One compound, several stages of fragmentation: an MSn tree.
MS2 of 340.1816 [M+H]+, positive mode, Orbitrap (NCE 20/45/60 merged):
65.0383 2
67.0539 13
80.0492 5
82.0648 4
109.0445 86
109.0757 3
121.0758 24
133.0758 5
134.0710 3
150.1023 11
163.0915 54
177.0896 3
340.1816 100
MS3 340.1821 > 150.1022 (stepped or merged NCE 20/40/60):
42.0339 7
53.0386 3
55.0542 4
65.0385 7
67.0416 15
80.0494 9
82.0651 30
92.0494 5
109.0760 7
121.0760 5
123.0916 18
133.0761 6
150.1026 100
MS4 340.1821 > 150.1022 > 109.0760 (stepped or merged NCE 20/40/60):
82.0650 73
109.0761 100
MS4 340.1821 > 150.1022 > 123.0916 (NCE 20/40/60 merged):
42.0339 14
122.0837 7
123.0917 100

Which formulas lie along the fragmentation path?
C20H23FN3O+ -(C12H11FO)-> C8H12N3+ -(C2H3N)-> C6H9N2+
C20H23FN3O+ -(C12H11FO)-> C8H12N3+ -(CHN)-> C7H11N2+
Question: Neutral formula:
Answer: C20H22FN3O
Question: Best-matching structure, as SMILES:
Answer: Cc1ncc2c(n1)CCN(C(=O)C1(c3cccc(F)c3)CCCC1)C2
